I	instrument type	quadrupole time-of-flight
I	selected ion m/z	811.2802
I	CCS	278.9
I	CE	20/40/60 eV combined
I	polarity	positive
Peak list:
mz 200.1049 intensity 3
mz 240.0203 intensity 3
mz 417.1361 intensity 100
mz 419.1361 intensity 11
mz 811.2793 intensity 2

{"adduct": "[2M+Na]+", "neutral_mass": "394.1463", "formula": "C21H22N4O2S", "fragments": "200.1049 C11H15NNaO+", "smiles": "COc1ccccc1C1CCCN1C(=O)NCc1nnc(-c2ccccc2)s1"}
